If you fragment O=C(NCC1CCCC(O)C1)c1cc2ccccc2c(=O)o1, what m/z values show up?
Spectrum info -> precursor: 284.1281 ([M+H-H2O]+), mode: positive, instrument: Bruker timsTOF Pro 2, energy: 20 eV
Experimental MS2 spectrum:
strong (>30%): 95.0858 145.0289 173.0239 190.0505 202.0504 284.1286
medium (5-30%): 146.0605
CCS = 167.8
